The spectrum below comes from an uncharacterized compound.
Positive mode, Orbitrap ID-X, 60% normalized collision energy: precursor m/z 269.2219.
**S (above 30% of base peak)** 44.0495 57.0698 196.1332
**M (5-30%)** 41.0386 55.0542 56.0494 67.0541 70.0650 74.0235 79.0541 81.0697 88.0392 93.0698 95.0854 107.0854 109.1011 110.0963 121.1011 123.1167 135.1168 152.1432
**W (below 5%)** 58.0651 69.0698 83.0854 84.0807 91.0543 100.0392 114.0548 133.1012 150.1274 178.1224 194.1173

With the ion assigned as [M+H]+, the free molecule has mass 269.2219 - 1.0073 = 268.2146.
Candidates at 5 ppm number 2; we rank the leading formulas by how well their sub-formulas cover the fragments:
C15H28N2O2 -1.7 ppm, 98%
C8H25FN8O +4.1 ppm, 33%
Checked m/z 196.1332 again - fits C11H18NO2+ under C15H28N2O2, nothing fits under C8H25FN8O.
C15H28N2O2 accounts for the largest share of fragment intensity and is selected (-1.7 ppm, RDBE 3).
Here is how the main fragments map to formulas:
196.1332 C11H18NO2+, loss of C4H11N
152.1432 C10H18N+, loss of C5H11NO2
88.0392 C3H6NO2+, loss of C12H23N
81.0697 C6H9+, loss of C9H20N2O2
67.0541 C5H7+, loss of C10H22N2O2
57.0698 C4H9+, loss of C11H20N2O2; butyl cation
44.0495 C2H6N+, loss of C13H23NO2
Taken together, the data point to CC(C)(C)OC(=O)N1CCC2(CCC(N)CC2)CC1 (C15H28N2O2).
